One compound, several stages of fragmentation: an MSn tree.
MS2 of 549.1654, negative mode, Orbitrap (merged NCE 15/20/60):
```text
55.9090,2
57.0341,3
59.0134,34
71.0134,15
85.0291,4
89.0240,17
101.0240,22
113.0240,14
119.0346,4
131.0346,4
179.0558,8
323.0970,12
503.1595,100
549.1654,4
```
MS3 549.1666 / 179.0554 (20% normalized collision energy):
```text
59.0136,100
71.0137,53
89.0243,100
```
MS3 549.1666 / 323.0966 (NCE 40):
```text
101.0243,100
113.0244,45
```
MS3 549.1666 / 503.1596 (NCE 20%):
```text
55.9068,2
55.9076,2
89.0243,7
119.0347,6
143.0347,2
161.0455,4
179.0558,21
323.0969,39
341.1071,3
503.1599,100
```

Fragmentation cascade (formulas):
C19H33O18-, minus C13H22O12 gives C6H11O6-
C19H33O18-, minus C7H14O8 gives C12H19O10-
C19H33O18-, minus CH2O2 gives C18H31O16-
Adduct: [M+HCOO]-
Formula: C18H32O16
Smiles: OCC1OC(OC2C(O)C(CO)OC2(CO)OC2OC(CO)C(O)C(O)C2O)C(O)C(O)C1O
Name: Melezitose
